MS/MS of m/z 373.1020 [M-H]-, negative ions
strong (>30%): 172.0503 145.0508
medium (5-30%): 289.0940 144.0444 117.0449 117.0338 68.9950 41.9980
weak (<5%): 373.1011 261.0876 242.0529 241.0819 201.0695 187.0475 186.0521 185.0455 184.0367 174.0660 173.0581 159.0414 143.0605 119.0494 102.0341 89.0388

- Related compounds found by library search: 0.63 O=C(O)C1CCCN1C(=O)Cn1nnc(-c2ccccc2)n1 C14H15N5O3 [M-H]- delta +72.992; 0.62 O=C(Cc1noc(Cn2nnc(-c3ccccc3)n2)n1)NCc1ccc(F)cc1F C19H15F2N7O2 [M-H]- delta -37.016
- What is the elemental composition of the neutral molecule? C17H13F3N6O
- Identify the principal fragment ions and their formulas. 145.0508 C7H5N4-, 144.0444 C9H6NO-, 117.0449 C7H5N2-, 68.9950 CF3-, 41.9980 CNO-
- Can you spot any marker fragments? 41.9980 = cyanate
- Class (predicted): Azoles / Tetrazoles
- Which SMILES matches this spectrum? O=C(Cn1nnc(-c2ccccc2)n1)NN=Cc1ccccc1C(F)(F)F
- MS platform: Orbitrap ID-X
- Energy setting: NCE 30
